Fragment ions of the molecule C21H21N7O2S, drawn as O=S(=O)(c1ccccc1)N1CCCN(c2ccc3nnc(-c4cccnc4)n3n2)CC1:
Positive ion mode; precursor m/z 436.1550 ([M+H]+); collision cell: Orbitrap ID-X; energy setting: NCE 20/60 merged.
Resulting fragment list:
abundant [30-100%]: 436.1548 [C21H22N7O2S+] | less abundant [5-30%]: 69.0573 [C4H7N+], 198.0776 [C10H8N5+], 212.0934, 225.0887 [C11H9N6+], 227.1044 [C11H11N6+], 239.1043 [C12H11N6+], 253.1198 [C13H13N6+], 267.1356 [C14H15N6+] | low abundance [0-5%]: 56.0495 [C3H6N+], 68.0495 [C4H6N+], 70.0651 [C4H8N+], 95.0491, 98.0839 [C5H10N2+], 121.0761, 141.0006 [C6H5O2S+], 265.1198 [C14H13N6+], 294.1467 [C15H16N7+]
